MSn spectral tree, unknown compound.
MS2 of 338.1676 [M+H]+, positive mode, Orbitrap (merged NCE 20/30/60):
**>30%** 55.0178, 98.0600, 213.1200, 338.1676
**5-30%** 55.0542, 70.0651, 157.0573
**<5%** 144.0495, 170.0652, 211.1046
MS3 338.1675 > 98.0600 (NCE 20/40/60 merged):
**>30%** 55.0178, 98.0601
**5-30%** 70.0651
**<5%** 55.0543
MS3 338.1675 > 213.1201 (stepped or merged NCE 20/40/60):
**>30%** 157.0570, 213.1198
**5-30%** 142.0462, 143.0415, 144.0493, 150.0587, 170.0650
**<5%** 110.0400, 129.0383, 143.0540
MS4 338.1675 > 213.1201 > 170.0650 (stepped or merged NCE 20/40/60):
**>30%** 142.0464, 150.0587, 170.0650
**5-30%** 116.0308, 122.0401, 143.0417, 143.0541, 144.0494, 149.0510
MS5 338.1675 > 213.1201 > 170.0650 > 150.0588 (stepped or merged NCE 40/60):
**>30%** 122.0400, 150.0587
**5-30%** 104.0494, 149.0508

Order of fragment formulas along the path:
C17H22F2N3O2+ -(C12H14F2N2O)-> C5H8NO+
C17H22F2N3O2+ -(C6H7NO2)-> C11H15F2N2+ -(C3H7)-> C8H8F2N2+ -(FH)-> C8H7FN2+
1. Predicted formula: C17H21F2N3O2
2. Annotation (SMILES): O=C1CCCC(C(=O)Nc2cc(F)c(F)cc2N2CCCCC2)N1
